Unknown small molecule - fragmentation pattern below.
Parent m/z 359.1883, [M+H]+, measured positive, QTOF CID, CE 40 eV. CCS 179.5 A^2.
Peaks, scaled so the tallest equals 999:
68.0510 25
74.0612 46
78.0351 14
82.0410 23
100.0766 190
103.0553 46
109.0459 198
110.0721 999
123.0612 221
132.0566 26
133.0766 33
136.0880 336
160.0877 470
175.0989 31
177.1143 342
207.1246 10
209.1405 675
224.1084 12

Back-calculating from [M+H]+, 359.1883 - 1.0073 yields a neutral mass of 358.1810 Da.
Mass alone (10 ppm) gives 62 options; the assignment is C19H23FN4O2, error +1.4 ppm, RDBE 10.
Main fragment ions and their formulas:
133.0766 C8H9N2+, loss of C11H15FN2O2
123.0612 C8H8F+, loss of C11H16N4O2
109.0459 C7H6F+, loss of C12H18N4O2; fluorobenzyl
100.0766 C5H10NO+, loss of C14H14FN3O
74.0612 C3H8NO+, loss of C16H16FN3O
What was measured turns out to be COC1CC(c2nc(C3CC3)n[nH]2)N(C(=O)CCc2ccc(F)cc2)C1, i.e. C19H23FN4O2.
Mirror-image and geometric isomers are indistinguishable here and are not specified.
